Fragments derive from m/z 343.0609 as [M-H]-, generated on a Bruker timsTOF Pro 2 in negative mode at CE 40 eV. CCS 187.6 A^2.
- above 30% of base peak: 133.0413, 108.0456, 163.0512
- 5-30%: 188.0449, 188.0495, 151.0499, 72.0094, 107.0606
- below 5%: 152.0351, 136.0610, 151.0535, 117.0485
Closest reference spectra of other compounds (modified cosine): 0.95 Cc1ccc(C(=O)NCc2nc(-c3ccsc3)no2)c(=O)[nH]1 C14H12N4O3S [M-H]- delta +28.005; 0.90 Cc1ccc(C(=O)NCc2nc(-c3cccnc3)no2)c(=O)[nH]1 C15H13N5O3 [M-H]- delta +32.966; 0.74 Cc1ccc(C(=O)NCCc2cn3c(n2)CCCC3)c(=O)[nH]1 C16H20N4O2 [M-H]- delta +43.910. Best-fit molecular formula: C16H13ClN4O3. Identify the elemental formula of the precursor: C16H12ClN4O3-. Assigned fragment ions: 163.0512 C8H7N2O2-, 133.0413 C7H5N2O-, 108.0456 C6H6NO-. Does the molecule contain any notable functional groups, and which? amide, benzene ring, pyridine, aryl chloride. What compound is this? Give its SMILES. Cc1ccc(C(=O)NCc2nc(-c3ccc(Cl)cc3)no2)c(=O)[nH]1.
